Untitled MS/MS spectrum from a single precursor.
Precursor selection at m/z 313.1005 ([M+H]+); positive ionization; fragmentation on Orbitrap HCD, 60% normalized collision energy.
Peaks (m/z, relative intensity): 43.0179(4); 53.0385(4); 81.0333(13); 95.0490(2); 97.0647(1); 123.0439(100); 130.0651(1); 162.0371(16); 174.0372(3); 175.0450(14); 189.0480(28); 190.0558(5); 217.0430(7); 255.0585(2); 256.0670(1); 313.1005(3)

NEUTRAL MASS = 312.0932
PRECURSOR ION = C17H17N2O2S+
FRAGMENTS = 189.0480 C10H9N2S+; 175.0450 C10H9NS+; 162.0371 C9H8NS+; 123.0439 C7H7O2+; 81.0333 C5H5O+
FORMULA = C17H16N2O2S
RDBE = 11
GROUPS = amide, pyridine, furan, thiophene
SMILES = Cc1cc(C(=O)NCc2ccnc(-c3ccsc3)c2)c(C)o1
